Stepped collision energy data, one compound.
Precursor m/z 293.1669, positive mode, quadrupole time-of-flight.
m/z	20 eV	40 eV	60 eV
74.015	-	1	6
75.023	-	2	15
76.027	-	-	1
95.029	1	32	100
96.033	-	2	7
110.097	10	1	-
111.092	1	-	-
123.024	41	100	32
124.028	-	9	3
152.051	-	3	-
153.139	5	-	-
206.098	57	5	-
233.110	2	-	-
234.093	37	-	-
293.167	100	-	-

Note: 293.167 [C16H22FN2O2+] is the top peak at low CE, replaced by 95.029 [C6H4F+] once the energy is high.
What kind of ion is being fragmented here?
[M+H]+
MS2 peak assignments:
234.093 C13H13FNO2+; 206.098 C12H13FNO+; 123.024 C7H4FO+; 110.097 C7H12N+; 95.029 C6H4F+; 75.023 C6H3+
Which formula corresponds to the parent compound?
C16H21FN2O2
Give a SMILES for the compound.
CCCNC(=O)C1CCN(C(=O)c2cccc(F)c2)CC1
